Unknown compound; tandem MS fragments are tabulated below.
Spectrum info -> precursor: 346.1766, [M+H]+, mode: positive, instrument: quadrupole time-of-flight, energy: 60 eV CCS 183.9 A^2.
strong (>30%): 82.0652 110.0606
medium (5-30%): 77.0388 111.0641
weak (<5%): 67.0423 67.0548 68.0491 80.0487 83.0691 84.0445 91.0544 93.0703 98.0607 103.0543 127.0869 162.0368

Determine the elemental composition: C18H23N3O4. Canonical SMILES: CC1(C(=O)NC2CC(=O)N(CCOc3ccccc3)C2)CCNC1=O.
